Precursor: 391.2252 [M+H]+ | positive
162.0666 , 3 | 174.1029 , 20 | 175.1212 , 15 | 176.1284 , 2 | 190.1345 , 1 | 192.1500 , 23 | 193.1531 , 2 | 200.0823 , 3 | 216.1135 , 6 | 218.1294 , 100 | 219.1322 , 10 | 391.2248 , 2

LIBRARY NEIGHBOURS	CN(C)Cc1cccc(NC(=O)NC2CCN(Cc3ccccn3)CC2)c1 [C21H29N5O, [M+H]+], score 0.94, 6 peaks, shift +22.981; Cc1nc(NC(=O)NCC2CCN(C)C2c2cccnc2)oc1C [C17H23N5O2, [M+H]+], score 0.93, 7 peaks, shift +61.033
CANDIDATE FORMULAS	C14H30F4N6S (-2.4 ppm), C22H26N6O (+2.9 ppm), C19H36ClN2O2P (-6.1 ppm); 62 CHNOPSFCl formulas within 10 ppm
FORMULA	C22H26N6O
FRAGMENTS	218.1294 C12H16N3O+, 192.1500 C11H18N3+, 174.1029 C10H12N3+
SMILES	Cn1cc(-c2ccccc2)c(NC(=O)NCc2ccnc(N3CCCCC3)c2)n1
INSTRUMENT	Bruker timsTOF Pro 2
COLLISION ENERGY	40 eV
CCS	207.8
